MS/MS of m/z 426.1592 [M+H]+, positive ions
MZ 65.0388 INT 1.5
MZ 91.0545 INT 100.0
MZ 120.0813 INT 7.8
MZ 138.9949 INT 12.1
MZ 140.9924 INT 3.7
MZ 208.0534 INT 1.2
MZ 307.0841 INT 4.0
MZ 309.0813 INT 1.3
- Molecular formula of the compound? C23H24ClN3O3
- Formula, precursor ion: C23H25ClN3O3+
- Are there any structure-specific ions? 91.0545 = benzyl/tropylium
- Give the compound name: 1-benzyl-4-[4-(2-chlorobenzoyl)piperazine-1-carbonyl]pyrrolidin-2-one
- Resolved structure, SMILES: O=C1CC(C(=O)N2CCN(C(=O)c3ccccc3Cl)CC2)CN1Cc1ccccc1
- MS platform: Bruker timsTOF Pro 2
- Which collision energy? 40 eV
- Collision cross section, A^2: 192.8
